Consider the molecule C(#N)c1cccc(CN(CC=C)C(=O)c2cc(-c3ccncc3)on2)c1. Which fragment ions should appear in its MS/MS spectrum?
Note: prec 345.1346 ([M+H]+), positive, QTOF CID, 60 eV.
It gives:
[78.034,3] (C5H4N+),
[79.042,100] (C5H5N+),
[89.039,25] (C7H5+),
[91.042,4],
[104.050,8] (C7H6N+),
[116.050,63] (C8H6N+),
[118.053,50] (C7H6N2+),
[147.056,5] (C8H7N2O+)
Collision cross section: 183.0
